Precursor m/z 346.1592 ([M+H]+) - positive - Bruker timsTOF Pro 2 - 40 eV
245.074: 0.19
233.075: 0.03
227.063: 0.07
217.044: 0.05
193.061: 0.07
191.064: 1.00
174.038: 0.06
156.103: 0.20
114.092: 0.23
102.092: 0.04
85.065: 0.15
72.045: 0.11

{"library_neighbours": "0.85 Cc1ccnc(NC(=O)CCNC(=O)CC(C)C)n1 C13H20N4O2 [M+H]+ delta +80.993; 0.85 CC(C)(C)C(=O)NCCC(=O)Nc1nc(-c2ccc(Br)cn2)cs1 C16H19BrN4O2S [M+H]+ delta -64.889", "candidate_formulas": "C18H23N3O2S (+2.4 ppm), C19H24NO3P (+7.4 ppm), C15H27N3O2S2 (-7.4 ppm); 58 CHNOPSFCl formulas within 10 ppm", "formula": "C18H23N3O2S", "precursor_ion": "C18H24N3O2S+", "fragments": "245.074 C13H13N2OS+; 227.063 C13H11N2S+; 191.064 C10H11N2S+; 174.038 C10H8NS+; 156.103 C8H14NO2+; 114.092 C6H12NO+; 85.065 C5H9O+; 72.045 C3H6NO+", "smiles": "CC(C)(C)C(=O)NCCC(=O)Nc1cccc(-c2nc(C)cs2)c1"}
